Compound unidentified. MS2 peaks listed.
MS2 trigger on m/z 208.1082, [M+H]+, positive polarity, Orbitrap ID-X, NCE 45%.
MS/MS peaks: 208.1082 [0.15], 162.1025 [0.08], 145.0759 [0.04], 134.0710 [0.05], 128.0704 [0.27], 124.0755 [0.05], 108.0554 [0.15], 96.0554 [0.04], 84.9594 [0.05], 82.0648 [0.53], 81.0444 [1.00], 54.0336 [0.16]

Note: [M+H]+ assumed; M = 208.1082 - 1.0073 = 207.1009 Da.
Formula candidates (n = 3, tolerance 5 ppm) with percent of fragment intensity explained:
C10H13N3O2 +0.7 ppm, 98%
C7H14FN3O3 -4.8 ppm, 40%
C5H14ClN7 +4.8 ppm, 29%
Assigning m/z 162.1025 as C9H12N3+ works for C10H13N3O2; the same peak has no subformula in C7H14FN3O3.
Since C10H13N3O2 explains more fragment intensity than any rival, it was chosen (+0.7 ppm, RDBE 6).
With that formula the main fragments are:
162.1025 C9H12N3+, loss of formic acid (or H2O + CO) (CH2O2)
145.0759 C9H9N2+, loss of CH5NO2
134.0710 C7H8N3+, loss of C3H6O2 (methyl acetate or propionic acid)
128.0704 C6H10NO2+, loss of C4H4N2
108.0554 C5H6N3+, loss of C5H8O2
96.0554 C4H6N3+, loss of C6H8O2
82.0648 C5H8N+, loss of C5H6N2O2
81.0444 C4H5N2+, loss of C6H9NO2
54.0336 C3H4N+, loss of C7H10N2O2
Which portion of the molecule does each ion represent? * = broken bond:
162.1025 *C1CCN(c2cnccn2)CC1
128.0704 *N1CCC(C(=O)O)CC1
96.0554 *N(*)c1cnccn1
82.0648 *C1CCN(*)CC1
The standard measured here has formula C10H13N3O2 and structure O=C(O)C1CCN(c2cnccn2)CC1.
